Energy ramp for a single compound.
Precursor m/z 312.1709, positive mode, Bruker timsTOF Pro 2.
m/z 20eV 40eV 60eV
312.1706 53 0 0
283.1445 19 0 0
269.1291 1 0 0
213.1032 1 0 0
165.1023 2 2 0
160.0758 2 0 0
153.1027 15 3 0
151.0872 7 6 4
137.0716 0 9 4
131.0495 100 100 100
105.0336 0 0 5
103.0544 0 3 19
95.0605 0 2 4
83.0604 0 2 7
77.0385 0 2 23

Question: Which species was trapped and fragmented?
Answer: [M+H]+
Question: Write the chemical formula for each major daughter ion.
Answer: 283.1445 C17H19N2O2+, 153.1027 C8H13N2O+, 131.0495 C9H7O+, 103.0544 C8H7+, 77.0385 C6H5+
Question: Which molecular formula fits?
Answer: C18H21N3O2
Question: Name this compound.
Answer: [(1-benzofuran-2-yl)methyl]({[(2R,3S)-2-(1-methyl-1H-pyrazol-5-yl)oxolan-3-yl]methyl})amine
Question: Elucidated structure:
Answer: o1c(CNCC2CCOC2c2ccnn2C)cc2ccccc12
